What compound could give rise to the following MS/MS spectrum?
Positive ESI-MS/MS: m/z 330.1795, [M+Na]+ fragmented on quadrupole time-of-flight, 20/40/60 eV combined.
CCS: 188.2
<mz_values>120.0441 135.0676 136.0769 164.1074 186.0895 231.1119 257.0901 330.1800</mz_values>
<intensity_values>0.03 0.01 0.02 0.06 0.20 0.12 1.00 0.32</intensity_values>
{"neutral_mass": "307.1896", "formula": "C16H25N3O3", "rdbe": "6", "smiles": "CCOc1ccccc1NC(C)C(=O)NC(=O)NC(C)(C)C"}
